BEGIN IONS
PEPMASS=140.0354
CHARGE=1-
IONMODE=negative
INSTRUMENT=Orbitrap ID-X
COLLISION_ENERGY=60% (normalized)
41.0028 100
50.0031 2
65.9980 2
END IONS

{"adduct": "[M-H]-", "neutral_mass": "141.0426", "candidate_formulas": "C6H7NO3 (+0.6 ppm), C4H9F2NS (+2.1 ppm)", "formula": "C6H7NO3", "smiles": "O=C(O)c1conc1CC"}
